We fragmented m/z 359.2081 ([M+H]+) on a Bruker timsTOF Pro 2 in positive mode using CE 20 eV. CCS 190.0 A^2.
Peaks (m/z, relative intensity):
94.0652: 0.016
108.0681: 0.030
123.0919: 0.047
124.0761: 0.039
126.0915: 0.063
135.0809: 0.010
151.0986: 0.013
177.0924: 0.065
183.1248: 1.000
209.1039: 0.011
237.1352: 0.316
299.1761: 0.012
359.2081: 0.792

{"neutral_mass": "358.2005", "precursor_ion": "C19H27N4O3+", "fragments": "237.1352 C11H17N4O2+, 183.1248 C8H15N4O+, 177.0924 C11H13O2+", "formula": "C19H26N4O3", "rdbe": "9", "groups": "amide; methoxy; benzene ring; pyrrolidine", "smiles": "COC1CN(C(=O)CCOc2cccc(C)c2C)CC1c1cn(C)nn1"}
